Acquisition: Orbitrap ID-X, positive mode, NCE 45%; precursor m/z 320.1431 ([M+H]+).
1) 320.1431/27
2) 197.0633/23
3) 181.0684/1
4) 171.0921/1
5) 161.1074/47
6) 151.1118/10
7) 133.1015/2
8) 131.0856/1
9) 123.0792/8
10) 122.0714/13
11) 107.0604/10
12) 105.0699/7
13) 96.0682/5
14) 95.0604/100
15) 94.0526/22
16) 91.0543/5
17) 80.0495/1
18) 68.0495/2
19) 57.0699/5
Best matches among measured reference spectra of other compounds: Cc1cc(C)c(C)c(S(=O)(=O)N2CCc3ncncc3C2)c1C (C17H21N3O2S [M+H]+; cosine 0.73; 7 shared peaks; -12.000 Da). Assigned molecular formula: C16H21N3O2S. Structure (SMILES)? CC(C)(C)c1ccc(S(=O)(=O)N2CCc3nc[nH]c3C2)cc1.
